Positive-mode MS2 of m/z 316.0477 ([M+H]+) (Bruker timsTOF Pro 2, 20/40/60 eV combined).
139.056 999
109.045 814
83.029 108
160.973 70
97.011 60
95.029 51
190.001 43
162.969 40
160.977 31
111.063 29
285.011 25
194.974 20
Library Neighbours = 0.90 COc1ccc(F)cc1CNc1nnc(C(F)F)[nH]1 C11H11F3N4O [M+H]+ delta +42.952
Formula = C13H14FNO3S2
Diagnostic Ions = 109.045 = fluorobenzyl
Rdbe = 7
Name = N-[(5-fluoro-2-methoxyphenyl)methyl]-N-methylthiophene-2-sulfonamide
Smiles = COc1ccc(F)cc1CN(C)S(=O)(=O)c1cccs1
